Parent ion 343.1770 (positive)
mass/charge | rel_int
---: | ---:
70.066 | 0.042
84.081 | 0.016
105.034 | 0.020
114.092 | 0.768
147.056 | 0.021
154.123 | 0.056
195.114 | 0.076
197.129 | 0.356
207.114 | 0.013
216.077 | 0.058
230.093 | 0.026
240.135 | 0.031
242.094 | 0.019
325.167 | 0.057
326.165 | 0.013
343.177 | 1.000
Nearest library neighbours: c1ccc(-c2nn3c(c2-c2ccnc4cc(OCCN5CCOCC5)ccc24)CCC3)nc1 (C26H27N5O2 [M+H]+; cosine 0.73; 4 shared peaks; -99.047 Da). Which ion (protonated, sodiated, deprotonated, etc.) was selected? [M+H]+. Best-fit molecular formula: C18H22N4O3. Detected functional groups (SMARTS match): amide; tertiary amine; benzene ring. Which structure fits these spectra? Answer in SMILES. O=C(NCC1CCN1C1CCOCC1)c1nnc(-c2ccccc2)o1. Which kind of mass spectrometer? Bruker timsTOF Pro 2. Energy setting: 20 eV. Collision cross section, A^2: 188.6.
